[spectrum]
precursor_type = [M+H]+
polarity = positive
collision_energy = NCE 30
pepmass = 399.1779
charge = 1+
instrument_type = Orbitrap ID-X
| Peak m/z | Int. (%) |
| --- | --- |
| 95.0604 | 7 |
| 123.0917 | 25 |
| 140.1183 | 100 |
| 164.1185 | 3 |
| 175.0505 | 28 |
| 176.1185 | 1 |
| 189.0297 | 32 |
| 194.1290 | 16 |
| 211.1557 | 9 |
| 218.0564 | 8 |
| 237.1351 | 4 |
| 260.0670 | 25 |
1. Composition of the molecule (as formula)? C19H22N6O4
2. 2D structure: Cc1[nH]ncc1CCCNC(=O)CCNC(=O)c1cc2cccc([N+](=O)[O-])c2[nH]1
